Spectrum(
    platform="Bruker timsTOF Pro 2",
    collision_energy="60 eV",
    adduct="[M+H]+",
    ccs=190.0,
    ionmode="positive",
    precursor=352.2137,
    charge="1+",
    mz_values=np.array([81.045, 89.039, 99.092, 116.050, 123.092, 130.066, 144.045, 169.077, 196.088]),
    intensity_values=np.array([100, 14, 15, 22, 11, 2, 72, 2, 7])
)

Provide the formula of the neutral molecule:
C20H25N5O
Structure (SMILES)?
c12ccccc1[nH]c(C(=O)N1CCN(Cc3nccn3C(C)C)CC1)c2
